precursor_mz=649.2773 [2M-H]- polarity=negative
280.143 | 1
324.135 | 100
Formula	C18H19N3O3
Precursor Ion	C36H37N6O6-
Rdbe	11
Instrument	Bruker timsTOF Pro 2
Collision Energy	20 eV
Ccs	246.5
